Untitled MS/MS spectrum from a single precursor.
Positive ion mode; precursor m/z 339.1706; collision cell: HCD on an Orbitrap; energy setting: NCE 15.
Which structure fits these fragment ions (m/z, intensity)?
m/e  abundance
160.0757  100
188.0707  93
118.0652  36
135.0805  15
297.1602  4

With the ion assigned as [M+H]+, the free molecule has mass 339.1706 - 1.0073 = 338.1633.
The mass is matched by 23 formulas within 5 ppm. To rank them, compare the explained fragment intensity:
C20H22N2O3 +0.8 ppm, 100%
C15H23ClN6O +3.4 ppm, 100%
C14H23N6O2P +3.9 ppm, 100%
C17H23FN2O4 -2.5 ppm, 98%
C13H22N8OS -1.2 ppm, 62%
Candidate C20H22N2O3 preferred (+0.8 ppm, RDBE 11); candidates such as C15H23ClN6O achieve the same coverage only with more heteroatom kinds.
Assign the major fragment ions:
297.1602 C18H21N2O2+, loss of ketene (C2H2O)
188.0707 C11H10NO2+, loss of C9H13NO
160.0757 C10H10NO+, loss of C10H13NO2
135.0805 C9H11O+, loss of C11H12N2O2
118.0652 C8H8N+, loss of C12H15NO3
Fragmentation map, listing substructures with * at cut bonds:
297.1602 *N1c2ccccc2CC1C(=O)NCc1cc(C)cc(OC)c1
188.0707 *C(=O)C1Cc2ccccc2N1C(C)=O
160.0757 *C1Cc2ccccc2N1C(C)=O
135.0805 *Cc1cc(C)cc(OC)c1
Taken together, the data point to N1(C(C)=O)c2ccccc2CC1C(=O)NCc1cc(C)cc(OC)c1 (C20H22N2O3).
